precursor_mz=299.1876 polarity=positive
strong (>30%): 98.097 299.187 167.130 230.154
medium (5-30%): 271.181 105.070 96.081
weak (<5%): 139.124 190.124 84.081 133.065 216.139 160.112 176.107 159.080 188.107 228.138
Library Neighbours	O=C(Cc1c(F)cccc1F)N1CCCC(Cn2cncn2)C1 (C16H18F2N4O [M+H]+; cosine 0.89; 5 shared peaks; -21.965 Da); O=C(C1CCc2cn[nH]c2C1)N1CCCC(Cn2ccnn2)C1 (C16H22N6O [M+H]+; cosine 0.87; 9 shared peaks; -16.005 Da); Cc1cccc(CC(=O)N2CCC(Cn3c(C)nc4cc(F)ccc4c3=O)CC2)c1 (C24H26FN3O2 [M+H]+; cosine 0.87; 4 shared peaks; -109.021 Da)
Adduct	[M+H]+
Candidate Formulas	C15H27N2O2P (-2.3 ppm), C17H22N4O (+3.2 ppm), C11H24F2N4O3 (-4.4 ppm), C9H26N6O3S (+5.4 ppm); 16 CHNOPSFCl formulas within 10 ppm
Formula	C17H22N4O
Precursor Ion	C17H23N4O+
Smiles	O=C(CCc1ccccc1)N1CCCC(Cn2ccnn2)C1
Instrument	Bruker timsTOF Pro 2
Collision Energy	20 eV
Ccs	163.2
